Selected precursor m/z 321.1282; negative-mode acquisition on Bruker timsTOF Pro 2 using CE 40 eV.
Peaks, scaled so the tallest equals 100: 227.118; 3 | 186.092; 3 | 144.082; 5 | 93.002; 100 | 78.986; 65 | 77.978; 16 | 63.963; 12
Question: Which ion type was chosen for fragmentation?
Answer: [M-H]-
Question: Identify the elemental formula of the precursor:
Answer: C16H21N2O3S-
Question: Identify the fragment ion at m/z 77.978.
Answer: CH2O2S-
Question: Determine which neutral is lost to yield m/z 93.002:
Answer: C14H16N2O
Question: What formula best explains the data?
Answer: C16H22N2O3S
Question: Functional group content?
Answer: amide; nitrile; benzene ring
Question: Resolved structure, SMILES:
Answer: CC(C)(CS(C)(=O)=O)NC(=O)c1ccc(C(C)(C)C#N)cc1
Question: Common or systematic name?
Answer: 4-(1-cyano-1-methylethyl)-N-(1-methanesulfonyl-2-methylpropan-2-yl)benzamide
